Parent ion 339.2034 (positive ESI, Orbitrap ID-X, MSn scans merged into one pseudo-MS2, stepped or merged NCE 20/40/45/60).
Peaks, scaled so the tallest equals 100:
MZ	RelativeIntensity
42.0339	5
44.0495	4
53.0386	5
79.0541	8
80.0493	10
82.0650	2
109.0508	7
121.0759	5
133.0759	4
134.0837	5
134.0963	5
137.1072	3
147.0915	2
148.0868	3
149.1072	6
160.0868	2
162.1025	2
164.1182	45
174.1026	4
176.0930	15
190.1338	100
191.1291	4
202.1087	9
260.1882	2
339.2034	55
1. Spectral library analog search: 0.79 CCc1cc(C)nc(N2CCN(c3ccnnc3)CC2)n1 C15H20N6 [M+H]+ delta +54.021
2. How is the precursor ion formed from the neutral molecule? [M+H]+
3. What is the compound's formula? C17H22N8
4. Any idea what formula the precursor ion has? C17H23N8+
5. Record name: 2,4,5-trimethyl-6-(4-{5-methyl-[1,2,4]triazolo[1,5-a]pyrimidin-7-yl}piperazin-1-yl)pyrimidine
6. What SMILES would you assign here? n1c(C)cc(N2CCN(c3nc(C)nc(C)c3C)CC2)n2ncnc12
